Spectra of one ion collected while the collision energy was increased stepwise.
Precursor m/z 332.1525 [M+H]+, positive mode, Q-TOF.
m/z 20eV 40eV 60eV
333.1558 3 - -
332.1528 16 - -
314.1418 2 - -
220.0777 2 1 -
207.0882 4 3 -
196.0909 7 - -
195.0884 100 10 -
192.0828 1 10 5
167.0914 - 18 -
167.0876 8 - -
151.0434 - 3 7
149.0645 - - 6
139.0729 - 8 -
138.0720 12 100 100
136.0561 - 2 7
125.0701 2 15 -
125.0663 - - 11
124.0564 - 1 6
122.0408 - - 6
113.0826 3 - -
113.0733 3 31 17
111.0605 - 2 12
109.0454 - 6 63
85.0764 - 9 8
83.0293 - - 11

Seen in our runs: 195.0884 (C8H11N4O2+) tops the low-energy scan, 138.0720 (C8H9FN+) tops the high-energy scan.
FRAGMENTS	195.0884 C8H11N4O2+, 192.0828 C11H11FNO+, 138.0720 C8H9FN+, 111.0605 C7H8F+, 109.0454 C7H6F+
FORMULA	C16H18FN5O2
SMILES	Cc1cc(N2CC(C(=O)Nc3nnn(C)c3C)CC2=O)ccc1F
